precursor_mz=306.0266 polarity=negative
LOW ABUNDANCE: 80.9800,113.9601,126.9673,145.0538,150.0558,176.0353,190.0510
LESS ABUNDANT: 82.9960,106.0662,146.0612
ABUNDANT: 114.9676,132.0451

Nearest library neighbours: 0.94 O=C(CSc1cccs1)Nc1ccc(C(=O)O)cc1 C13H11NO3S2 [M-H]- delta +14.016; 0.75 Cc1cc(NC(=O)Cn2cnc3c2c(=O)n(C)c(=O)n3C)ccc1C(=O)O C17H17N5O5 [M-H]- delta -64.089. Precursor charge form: [M-H]-. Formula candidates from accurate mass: C14H13NO3S2 (+0.6 ppm), C8H19Cl2N3OS2 (-2.6 ppm), C12H10N3O5P (-6.3 ppm); 65 CHNOPSFCl formulas within 10 ppm. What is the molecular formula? C14H13NO3S2. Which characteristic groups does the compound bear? carboxylic acid, amide, thioether, benzene ring, thiophene. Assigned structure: Cc1cc(C(=O)O)ccc1NC(=O)CSc1cccs1. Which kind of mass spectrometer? Bruker timsTOF Pro 2. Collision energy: 40 eV. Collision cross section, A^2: 171.3.
